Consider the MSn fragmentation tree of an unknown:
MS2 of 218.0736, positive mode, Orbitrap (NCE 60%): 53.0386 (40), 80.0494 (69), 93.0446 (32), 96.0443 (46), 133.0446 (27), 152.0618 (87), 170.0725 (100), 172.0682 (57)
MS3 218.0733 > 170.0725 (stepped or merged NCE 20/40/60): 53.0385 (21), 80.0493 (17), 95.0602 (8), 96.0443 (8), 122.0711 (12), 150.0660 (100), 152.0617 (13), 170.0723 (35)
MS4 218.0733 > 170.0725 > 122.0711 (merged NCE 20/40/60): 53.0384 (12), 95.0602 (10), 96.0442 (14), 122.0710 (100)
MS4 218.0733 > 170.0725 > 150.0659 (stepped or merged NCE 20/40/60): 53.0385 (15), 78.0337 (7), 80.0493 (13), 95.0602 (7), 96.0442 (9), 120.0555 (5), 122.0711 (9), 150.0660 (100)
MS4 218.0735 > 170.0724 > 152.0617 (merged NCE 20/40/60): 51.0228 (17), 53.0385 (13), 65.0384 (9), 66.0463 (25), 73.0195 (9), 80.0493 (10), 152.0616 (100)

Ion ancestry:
C8H10F2N3O2+ -(CHFO)-> C7H9FN3O+ -(CHFO)-> C6H8N3+
C8H10F2N3O2+ -(CHFO)-> C7H9FN3O+ -(FH)-> C7H8N3O+
C8H10F2N3O2+ -(CHFO)-> C7H9FN3O+ -(H2O)-> C7H7FN3+
{"adduct": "[M+H]+", "formula": "C8H9F2N3O2", "smiles": "O=C(O)C1CCc2nnc(C(F)F)n2C1"}
